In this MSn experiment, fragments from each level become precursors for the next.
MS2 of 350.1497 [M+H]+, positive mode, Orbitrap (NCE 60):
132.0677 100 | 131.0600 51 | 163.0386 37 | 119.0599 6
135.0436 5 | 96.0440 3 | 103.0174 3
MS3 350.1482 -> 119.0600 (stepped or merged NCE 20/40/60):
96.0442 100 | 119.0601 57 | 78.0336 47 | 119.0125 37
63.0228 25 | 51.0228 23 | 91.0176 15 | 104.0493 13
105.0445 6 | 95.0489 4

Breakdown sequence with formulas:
C20H20N3O3+ -(C13H13NO3)-> C7H7N2+
1. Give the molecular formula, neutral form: C20H19N3O3
2. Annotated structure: COC(=O)c1ccc(C(=O)N(Cc2cnc3ccccn23)C2CC2)cc1
